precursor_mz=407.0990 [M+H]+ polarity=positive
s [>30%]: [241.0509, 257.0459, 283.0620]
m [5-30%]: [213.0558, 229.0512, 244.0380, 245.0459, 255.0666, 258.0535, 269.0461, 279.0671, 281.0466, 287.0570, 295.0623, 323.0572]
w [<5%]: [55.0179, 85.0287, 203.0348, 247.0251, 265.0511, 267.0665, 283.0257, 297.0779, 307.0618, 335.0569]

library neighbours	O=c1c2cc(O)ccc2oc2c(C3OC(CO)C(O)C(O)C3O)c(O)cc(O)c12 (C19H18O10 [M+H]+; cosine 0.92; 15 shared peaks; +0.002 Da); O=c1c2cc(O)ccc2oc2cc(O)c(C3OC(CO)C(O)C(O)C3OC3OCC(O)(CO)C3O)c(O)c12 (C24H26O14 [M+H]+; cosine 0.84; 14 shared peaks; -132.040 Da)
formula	C19H18O10
fragments	283.0620 C16H11O5+; 257.0459 C14H9O5+; 241.0509 C14H9O4+
class	Benzopyrans
smiles	OCC1OC(c2c(O)cc3oc4ccc(O)cc4c(=O)c3c2O)C(O)C(O)C1O
name	Neolancerin
instrument	Orbitrap ID-X
collision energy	NCE 60
